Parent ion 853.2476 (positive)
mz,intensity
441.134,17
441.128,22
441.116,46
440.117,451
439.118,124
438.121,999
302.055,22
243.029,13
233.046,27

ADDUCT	[2M+Na]+
FORMULA	C21H22ClN3O4
INSTRUMENT	Bruker timsTOF Pro 2
COLLISION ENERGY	60 eV
CCS	279.9
